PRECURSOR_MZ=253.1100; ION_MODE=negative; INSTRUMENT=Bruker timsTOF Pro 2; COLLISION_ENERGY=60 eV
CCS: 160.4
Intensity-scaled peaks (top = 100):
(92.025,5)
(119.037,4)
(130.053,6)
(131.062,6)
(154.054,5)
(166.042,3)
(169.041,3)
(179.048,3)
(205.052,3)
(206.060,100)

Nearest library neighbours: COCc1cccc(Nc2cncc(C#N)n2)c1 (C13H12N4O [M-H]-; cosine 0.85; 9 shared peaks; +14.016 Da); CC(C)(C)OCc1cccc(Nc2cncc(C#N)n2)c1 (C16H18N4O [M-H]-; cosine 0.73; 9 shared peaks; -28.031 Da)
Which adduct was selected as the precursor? [M-H]-
Formulas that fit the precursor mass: C14H14N4O (+2.0 ppm), C10H19FO6 (+2.8 ppm), C13H18O5 (+7.3 ppm); 16 CHNOPSFCl formulas within 10 ppm
What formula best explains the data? C14H14N4O
In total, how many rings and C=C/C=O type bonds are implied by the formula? 10
What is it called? 6-{[3-(ethoxymethyl)phenyl]amino}pyrazine-2-carbonitrile
Inferred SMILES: CCOCc1cccc(Nc2cncc(C#N)n2)c1
